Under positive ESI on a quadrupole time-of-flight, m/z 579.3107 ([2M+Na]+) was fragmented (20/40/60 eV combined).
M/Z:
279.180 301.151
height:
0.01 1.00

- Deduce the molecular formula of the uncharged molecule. C13H21F3N2O
